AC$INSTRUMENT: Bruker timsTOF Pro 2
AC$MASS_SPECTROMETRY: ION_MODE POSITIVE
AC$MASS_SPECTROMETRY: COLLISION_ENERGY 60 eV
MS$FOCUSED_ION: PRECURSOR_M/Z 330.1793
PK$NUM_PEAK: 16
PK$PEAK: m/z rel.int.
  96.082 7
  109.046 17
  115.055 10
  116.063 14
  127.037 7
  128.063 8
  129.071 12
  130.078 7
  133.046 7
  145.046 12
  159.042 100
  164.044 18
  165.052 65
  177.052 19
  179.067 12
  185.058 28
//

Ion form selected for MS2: [M+H]+. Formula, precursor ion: C16H23F3N3O+. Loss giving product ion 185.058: C6H15N3O. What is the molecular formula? C16H22F3N3O. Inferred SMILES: CNC(=O)NCC1CCCN(C)C1c1ccc(C(F)(F)F)cc1.
